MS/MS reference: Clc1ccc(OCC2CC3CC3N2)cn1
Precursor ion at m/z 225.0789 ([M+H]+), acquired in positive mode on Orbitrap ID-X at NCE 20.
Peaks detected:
67.0539:5 / 68.0492:2 / 79.0539:6 / 94.0648:3 / 96.0804:31 / 130.0052:7 / 225.0792:100
